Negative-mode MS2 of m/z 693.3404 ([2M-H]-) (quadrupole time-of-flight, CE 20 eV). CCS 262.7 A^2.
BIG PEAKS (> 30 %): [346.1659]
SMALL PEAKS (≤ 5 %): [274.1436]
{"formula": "C19H25NO5", "fragments": "346.1659 C19H24NO5-", "smiles": "O=C(O)CCN(C(=O)c1ccccc1OCC1CC1)C1CCOCC1"}
